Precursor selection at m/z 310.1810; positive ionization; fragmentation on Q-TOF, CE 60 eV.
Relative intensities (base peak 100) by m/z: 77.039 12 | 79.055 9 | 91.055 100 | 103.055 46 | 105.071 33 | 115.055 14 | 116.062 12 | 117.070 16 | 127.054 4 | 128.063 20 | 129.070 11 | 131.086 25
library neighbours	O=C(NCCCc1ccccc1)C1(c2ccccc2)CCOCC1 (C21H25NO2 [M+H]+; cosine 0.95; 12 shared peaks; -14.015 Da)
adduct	[M+H]+
neutral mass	309.1729
formula	C20H23NO2
fragments	131.086 C10H11+, 128.063 C10H8+, 105.071 C8H9+, 103.055 C8H7+, 91.055 C7H7+
smiles	O=C(NCCc1ccccc1)C1(c2ccccc2)CCOCC1
